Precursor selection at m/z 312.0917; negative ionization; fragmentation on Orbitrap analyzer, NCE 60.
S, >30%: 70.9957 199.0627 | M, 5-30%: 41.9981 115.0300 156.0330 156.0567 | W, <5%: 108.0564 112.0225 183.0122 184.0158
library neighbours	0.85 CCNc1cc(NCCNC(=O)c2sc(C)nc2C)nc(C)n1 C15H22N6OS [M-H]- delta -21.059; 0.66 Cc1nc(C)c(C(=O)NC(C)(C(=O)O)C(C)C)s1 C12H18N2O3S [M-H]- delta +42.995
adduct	[M-H]-
neutral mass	313.0997
candidate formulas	C15H15N5OS (-2.4 ppm), C15H21ClNO2P (-2.8 ppm), C16H21Cl2NO (-3.3 ppm); 23 CHNOPSFCl formulas within 5 ppm
formula	C15H15N5OS
fragments	199.0627 C10H7N4O-, 156.0567 C9H6N3-, 112.0225 C5H6NS-, 41.9981 CNO-
smiles	c1(C(=O)Nc2cccc(-c3n[nH]c(C)n3)c2)sc(C)nc1C
